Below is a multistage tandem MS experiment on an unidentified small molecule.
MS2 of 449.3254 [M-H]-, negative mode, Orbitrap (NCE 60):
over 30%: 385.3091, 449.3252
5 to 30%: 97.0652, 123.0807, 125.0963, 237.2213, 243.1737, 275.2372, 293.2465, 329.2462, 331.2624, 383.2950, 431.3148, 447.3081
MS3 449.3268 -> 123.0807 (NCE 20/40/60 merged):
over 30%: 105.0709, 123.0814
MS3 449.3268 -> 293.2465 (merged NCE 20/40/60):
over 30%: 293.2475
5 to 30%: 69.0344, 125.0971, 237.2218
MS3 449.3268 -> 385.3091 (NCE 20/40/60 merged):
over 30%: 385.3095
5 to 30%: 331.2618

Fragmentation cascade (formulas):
C27H45O5- -(C19H34O4)-> C8H11O-
C27H45O5- -(C8H12O3)-> C19H33O2-
C27H45O5- -(CH4O3)-> C26H41O2-
formula: C27H46O5
smiles: CCC1C(O)C2C(CC(O)C3(C)C(C(C)CC(C)C(=O)O)CCC23)C2(C)CCC(O)CC12
